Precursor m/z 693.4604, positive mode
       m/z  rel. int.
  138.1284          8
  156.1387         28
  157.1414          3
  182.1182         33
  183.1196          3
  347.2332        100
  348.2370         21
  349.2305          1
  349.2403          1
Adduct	[2M+H]+
Neutral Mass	346.2256
Formula	C20H30N2O3
Precursor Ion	C40H61N4O6+
Smiles	C1CC(C2CCCO2)CCN1C(=O)NCCCc1cccc(OC)c1
Instrument	Bruker timsTOF Pro 2
Collision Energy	40 eV
Ccs	268.6
